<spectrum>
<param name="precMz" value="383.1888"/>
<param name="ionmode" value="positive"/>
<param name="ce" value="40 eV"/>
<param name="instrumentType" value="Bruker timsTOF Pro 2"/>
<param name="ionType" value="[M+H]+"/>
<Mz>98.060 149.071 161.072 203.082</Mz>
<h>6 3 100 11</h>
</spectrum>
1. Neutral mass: 382.1805
2. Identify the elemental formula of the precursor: C21H24FN4O2+
3. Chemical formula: C21H23FN4O2
4. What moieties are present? amide; secondary amine; benzene ring; piperazine; imidazole; aryl fluoride
5. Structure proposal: Cn1c(=O)n(CCC(=O)N2CCNCC2c2cccc(F)c2)c2ccccc21
